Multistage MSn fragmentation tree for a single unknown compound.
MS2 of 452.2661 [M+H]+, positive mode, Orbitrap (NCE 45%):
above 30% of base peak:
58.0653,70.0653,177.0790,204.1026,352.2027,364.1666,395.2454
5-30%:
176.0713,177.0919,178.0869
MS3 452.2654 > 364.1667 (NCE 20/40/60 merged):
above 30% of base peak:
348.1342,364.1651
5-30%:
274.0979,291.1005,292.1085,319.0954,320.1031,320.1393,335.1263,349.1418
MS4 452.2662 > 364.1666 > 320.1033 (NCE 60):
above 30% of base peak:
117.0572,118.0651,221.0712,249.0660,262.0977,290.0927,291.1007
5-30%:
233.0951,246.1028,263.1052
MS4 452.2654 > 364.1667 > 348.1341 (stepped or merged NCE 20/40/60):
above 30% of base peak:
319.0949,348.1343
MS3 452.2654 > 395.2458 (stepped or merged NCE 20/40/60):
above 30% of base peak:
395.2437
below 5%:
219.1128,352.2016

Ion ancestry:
C25H34N5O3+ -(C4H12N2)-> C21H22N3O3+ -(C3H8)-> C18H14N3O3+
C25H34N5O3+ -(C4H12N2)-> C21H22N3O3+ -(CH4)-> C20H18N3O3+
C25H34N5O3+ -(C2H3NO)-> C23H31N4O2+
{"formula": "C25H33N5O3", "smiles": "CNC(=O)N1N=C(c2ccc(N3CCN(C)CC3)cc2)c2cc(OC)c(OC)cc2CC1C", "name": "(rac)-BAY1238097"}
